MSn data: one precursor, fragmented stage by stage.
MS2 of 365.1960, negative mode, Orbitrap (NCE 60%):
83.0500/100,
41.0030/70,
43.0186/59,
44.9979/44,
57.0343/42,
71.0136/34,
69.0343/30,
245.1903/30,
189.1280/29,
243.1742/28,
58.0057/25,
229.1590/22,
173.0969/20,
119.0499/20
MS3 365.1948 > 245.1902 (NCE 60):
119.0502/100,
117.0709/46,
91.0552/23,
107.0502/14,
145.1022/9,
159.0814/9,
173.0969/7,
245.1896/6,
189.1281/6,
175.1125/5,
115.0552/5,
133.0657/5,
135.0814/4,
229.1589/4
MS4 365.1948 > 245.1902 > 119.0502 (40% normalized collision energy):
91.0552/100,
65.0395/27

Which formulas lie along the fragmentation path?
C20H29O6- -(C3H4O5)-> C17H25O- -(C9H18)-> C8H7O-
{"adduct": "[M-H]-", "formula": "C20H30O6", "smiles": "CC1CCC2(C)C(CC(O)C(O)C23CO3)C1(C)CCC1=CC(O)OC1=O", "name": "challenge-230"}
